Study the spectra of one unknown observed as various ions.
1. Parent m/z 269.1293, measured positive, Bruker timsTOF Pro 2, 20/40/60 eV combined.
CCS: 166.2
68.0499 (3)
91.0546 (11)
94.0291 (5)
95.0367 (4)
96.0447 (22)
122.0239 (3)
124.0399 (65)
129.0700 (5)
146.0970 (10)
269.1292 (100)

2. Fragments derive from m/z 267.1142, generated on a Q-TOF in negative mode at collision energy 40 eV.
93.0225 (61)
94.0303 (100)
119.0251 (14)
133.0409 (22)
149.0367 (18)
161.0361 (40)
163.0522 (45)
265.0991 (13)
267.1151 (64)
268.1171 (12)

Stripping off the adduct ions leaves 268.1220 from 269.1293 as [M+H]+, 268.1215 from 267.1142 as [M-H]-.
FORMULA	C16H16N2O2
FRAGMENTS	from the [M+H]+ precursor, 146.0970 C10H12N+, 124.0399 C6H6NO2+, 96.0447 C5H6NO+, 94.0291 C5H4NO+, 91.0546 C7H7+
SMILES	O=C(c1cncc(O)c1)N1CCC(c2ccccc2)C1
NAME	5-(3-phenylpyrrolidine-1-carbonyl)pyridin-3-ol
